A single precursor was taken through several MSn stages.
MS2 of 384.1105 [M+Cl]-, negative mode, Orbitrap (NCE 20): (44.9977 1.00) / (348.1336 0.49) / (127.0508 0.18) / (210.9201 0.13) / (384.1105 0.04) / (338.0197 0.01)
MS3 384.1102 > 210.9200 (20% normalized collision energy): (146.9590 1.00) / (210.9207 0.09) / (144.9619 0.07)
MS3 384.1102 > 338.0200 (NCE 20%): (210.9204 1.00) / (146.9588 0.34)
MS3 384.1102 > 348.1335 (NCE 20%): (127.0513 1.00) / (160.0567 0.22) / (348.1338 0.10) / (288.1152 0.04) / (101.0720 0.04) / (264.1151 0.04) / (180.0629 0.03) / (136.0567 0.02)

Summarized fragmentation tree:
C15H19ClF4N3O2- -(ClH)-> C15H18F4N3O2-
What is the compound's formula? C15H19F4N3O2. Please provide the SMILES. CCNC(=O)CNC(=O)C(NCC(F)(F)F)c1ccc(F)cc1C.
